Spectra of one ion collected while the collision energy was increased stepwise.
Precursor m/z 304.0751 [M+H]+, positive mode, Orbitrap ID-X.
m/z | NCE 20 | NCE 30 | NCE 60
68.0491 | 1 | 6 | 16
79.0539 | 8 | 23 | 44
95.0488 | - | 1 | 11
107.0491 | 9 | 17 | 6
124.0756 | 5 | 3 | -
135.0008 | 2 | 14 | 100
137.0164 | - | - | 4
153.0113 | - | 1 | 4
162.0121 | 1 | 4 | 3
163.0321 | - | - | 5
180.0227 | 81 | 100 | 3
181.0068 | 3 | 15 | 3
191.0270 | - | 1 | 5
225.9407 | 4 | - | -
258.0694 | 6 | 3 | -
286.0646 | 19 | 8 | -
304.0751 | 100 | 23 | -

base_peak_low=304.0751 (C14H14N3O3S+); base_peak_high=135.0008 (C6H3N2S+)
- Write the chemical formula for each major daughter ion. 286.0646 C14H12N3O2S+; 180.0227 C7H6N3OS+; 135.0008 C6H3N2S+; 107.0491 C7H7O+; 95.0488 C6H7O+; 79.0539 C6H7+; 68.0491 C4H6N+
- Which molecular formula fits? C14H13N3O3S
- Annotated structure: O=C(O)C1CC2CCC1N2C(=O)c1ncnc2ccsc12
